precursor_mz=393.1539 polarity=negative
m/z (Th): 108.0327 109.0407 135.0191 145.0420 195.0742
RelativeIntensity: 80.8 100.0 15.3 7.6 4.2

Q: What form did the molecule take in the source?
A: [M-H]-
Q: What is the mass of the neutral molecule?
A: 394.1617
Q: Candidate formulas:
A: C21H27FO4S (-0.6 ppm), C19H21F3N4O2 (-1.2 ppm), C13H24ClFN8O3 (-8.2 ppm), C14H27F4N2O4P (-8.3 ppm), C16H24F6O4 (+8.4 ppm); 121 CHNOPSFCl formulas within 10 ppm
Q: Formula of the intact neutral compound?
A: C19H21F3N4O2
Q: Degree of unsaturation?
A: 10
Q: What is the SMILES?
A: Cc1nc2c(c(C(F)(F)F)n1)CC(C(=O)Nc1cccnc1OC(C)C)CC2
Q: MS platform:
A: Bruker timsTOF Pro 2
Q: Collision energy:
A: 60 eV
Q: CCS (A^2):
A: 204.8
